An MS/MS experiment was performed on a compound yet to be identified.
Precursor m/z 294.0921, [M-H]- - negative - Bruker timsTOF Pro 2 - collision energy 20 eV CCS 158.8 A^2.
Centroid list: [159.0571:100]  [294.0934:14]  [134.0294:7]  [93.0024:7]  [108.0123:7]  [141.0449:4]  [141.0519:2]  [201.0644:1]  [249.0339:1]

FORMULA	C13H17N3O3S
SMILES	CCNS(=O)(=O)CCNC(=O)c1cccc2cc[nH]c12
